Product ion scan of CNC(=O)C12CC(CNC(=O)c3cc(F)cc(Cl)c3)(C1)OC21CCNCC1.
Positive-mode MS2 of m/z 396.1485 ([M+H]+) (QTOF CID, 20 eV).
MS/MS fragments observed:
S (> 30 %): m/z 349.112 [C18H19ClFN2O2+], 367.123 [C18H21ClFN2O3+], 378.139 [C19H22ClFN3O2+], 396.150 [C19H24ClFN3O3+]
M (5–30 %): m/z 174.092, 176.108, 292.091 [C16H16ClFNO+], 318.069 [C17H14ClFNO2+], 319.101 [C17H17ClFN2O+], 335.097 [C17H17ClFN2O2+], 347.096 [C18H17ClFN2O2+], 365.107 [C18H19ClFN2O3+]
W (≤ 5 %): m/z 119.087, 205.134, 339.127 [C17H21ClFN2O2+], 353.107 [C17H19ClFN2O3+]
